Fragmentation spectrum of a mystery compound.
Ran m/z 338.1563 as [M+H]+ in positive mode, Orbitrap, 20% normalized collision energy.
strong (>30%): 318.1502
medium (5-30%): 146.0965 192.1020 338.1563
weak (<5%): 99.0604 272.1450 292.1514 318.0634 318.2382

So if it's [M+H]+, the molecule itself is 338.1563 - 1.0073 = 337.1490 Da.
22 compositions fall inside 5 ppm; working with C18H21F2NO3 (+0.2 ppm; RDBE 8).
Fragment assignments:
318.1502 C18H21FNO3+, loss of hydrogen fluoride (FH)
272.1450 C17H19FNO+, loss of CH3FO2
192.1020 C11H14NO2+, loss of C7H8F2O
146.0965 C10H12N+, loss of C8H10F2O3
The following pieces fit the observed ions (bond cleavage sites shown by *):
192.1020 *N1CCC(C(=O)O)(c2ccccc2)C1
146.0965 *N1CCC(*)(c2ccccc2)C1
Record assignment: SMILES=C1(C(=O)O)(c2ccccc2)CCN(C(=O)C2CCC(F)(F)CC2)C1; formula=C18H21F2NO3
